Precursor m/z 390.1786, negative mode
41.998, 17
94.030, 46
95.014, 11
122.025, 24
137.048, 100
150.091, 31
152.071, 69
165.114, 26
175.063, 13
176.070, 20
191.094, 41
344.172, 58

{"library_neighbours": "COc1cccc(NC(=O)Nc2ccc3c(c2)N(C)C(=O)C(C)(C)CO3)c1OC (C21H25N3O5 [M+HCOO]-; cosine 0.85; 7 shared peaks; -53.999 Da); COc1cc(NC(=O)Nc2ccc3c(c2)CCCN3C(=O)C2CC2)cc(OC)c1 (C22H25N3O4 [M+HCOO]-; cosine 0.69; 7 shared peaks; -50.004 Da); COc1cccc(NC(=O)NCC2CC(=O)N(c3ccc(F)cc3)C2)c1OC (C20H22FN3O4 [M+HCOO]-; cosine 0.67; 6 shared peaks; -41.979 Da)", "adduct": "[M+HCOO]-", "candidate_formulas": "C17H23N5O3 (+0.9 ppm), C14H27ClF3N3O (+2.7 ppm), C12H24ClN9O (+3.4 ppm), C11H24N9O2P (+3.9 ppm), C12H23F4N5O2 (+4.7 ppm); 19 CHNOPSFCl formulas within 5 ppm", "formula": "C17H23N5O3", "fragments": "344.172 C17H22N5O3-; 191.094 C9H11N4O-; 176.070 C8H8N4O-; 175.063 C8H7N4O-; 165.114 C8H13N4-; 152.071 C8H10NO2-; 150.091 C7H10N4-; 41.998 CNO-", "smiles": "COc1cc(NC(=O)Nc2c(C)nc(N(C)C)nc2C)cc(OC)c1", "instrument": "Orbitrap ID-X, MSn scans merged into one pseudo-MS2", "collision_energy": "stepped or merged NCE 15/20/40/60"}
